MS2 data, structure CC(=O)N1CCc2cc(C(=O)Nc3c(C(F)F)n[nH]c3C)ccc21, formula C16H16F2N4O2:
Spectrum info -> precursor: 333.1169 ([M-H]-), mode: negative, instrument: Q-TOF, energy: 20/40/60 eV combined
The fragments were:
# HIGH [30-100%]
157.053,200.072,251.094 [C14H11N4O-],293.105 [C16H13N4O2-]
# MID [5-30%]
134.036 [C6H4N3O-],156.045 [C10H6NO-],313.111 [C16H14FN4O2-],333.117 [C16H15F2N4O2-]
# LOW [0-5%]
128.051 [C9H6N-]
